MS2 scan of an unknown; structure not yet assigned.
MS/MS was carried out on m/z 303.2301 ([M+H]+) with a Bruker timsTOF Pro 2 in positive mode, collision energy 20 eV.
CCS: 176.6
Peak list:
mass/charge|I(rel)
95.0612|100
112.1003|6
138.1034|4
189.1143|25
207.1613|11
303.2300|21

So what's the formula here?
C16H26N6
Functional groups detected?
tertiary amine, piperazine, pyrazole
Record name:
(2R,6S)-2,6-dimethyl-1,4-bis[(1-methyl-1H-pyrazol-5-yl)methyl]piperazine
Best-matching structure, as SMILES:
CC1CN(Cc2ccnn2C)CC(C)N1Cc1ccnn1C
